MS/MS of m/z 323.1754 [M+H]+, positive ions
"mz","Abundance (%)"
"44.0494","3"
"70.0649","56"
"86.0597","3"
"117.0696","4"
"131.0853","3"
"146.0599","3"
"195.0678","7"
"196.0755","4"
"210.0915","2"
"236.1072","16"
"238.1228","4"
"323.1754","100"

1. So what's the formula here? C20H22N2O2
2. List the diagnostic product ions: 70.0649 = pyrrolinium (proline/pyrrolidine immonium)
3. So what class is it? Alkaloids and derivatives / Gelsemium alkaloids
4. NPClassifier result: Alkaloids / Tryptophan alkaloids / Corynanthe type
5. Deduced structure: C=CC12CN(C)C3C4COC(CC41)C1(C(=O)Nc4ccccc41)C32
6. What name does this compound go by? Gelsemine
7. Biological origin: Gelsemium elegans, Gelsemium sempervirens
8. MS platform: Orbitrap ID-X
9. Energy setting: merged NCE 20/45/60
